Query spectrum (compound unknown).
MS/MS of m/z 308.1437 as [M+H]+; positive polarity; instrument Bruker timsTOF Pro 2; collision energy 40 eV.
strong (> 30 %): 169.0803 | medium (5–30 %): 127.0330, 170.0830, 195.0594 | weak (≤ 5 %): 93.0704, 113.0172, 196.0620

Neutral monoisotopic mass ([M+H]+): 308.1437 - 1.0073 = 307.1364 Da
Mass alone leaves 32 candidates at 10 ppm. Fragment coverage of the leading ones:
C15H21N3O2S +3.2 ppm, 99%
C14H23ClFNO3 +4.5 ppm, 99%
C12H19F2N3O4 +6.7 ppm, 99%
C10H19F2N7S -8.6 ppm, 99%
C16H22NO3P +8.8 ppm, 99%
The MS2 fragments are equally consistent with C15H21N3O2S and with C12H19F2N3O4; C15H21N3O2S is the formula (+3.2 ppm, RDBE 7).
Major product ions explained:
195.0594 C9H11N2OS+, loss of C6H11NO
169.0803 C8H13N2S+, loss of C7H9NO2
127.0330 C5H7N2S+, loss of C10H15NO2
Explained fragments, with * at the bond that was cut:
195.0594 *C(=O)Nc1nc2c(s1)CC(C)CC2
169.0803 *Nc1nc2c(s1)CC(C)CC2
Verdict: CC1CCc2nc(NC(=O)NC3CC4CCC3O4)sc2C1 (formula C15H21N3O2S).
